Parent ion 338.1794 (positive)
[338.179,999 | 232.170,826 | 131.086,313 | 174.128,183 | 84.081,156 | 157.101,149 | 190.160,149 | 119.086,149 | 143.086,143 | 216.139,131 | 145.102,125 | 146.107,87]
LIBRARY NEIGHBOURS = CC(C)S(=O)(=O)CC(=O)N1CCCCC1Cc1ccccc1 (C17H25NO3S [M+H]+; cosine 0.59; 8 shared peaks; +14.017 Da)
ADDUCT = [M+H]+
CANDIDATE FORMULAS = C18H27NO3S (+2.8 ppm), C15H26ClF2N3O (-3.3 ppm), C12H28N5O2PS (+5.9 ppm), C15H25F2NO5 (+6.1 ppm); 28 CHNOPSFCl formulas within 10 ppm
FORMULA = C18H27NO3S
FRAGMENTS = 232.170 C15H22NO+; 174.128 C12H16N+; 131.086 C10H11+
DIAGNOSTIC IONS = 84.081 = tetrahydropyridinium (piperidine type)
NAME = 1-[4-(2,5-dimethylphenyl)piperidin-1-yl]-2-(propane-2-sulfonyl)ethan-1-one
SMILES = Cc1ccc(C)c(C2CCN(C(=O)CS(=O)(=O)C(C)C)CC2)c1
INSTRUMENT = Bruker timsTOF Pro 2
COLLISION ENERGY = 20/40/60 eV combined
CCS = 186.4
